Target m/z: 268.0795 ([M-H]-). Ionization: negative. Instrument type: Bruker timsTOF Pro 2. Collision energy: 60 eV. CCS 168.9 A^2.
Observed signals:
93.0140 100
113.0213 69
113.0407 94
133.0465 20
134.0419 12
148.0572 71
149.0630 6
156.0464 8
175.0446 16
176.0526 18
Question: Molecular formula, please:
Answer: C13H13F2NO3
Question: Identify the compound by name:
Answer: 3-{[2-(2,5-difluorophenyl)cyclopropyl]formamido}propanoic acid
Question: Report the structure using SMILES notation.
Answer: O=C(O)CCNC(=O)C1CC1c1cc(F)ccc1F
